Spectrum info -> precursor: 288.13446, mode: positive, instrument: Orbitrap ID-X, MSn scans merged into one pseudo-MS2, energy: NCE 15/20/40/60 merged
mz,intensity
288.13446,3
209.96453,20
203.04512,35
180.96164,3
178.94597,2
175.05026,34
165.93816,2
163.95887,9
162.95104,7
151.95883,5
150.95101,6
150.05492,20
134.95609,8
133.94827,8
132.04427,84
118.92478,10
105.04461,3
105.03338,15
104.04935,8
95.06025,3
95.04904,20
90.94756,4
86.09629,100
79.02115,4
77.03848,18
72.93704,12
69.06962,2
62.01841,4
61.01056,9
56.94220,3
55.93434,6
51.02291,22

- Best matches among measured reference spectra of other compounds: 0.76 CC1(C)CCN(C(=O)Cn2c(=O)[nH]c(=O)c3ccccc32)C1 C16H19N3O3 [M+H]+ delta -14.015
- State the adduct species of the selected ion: [M+H]+
- Which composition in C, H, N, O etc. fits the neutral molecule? C15H17N3O3
- Top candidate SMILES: O=C(Cn1c(=O)[nH]c(=O)c2ccccc21)N1CCCCC1
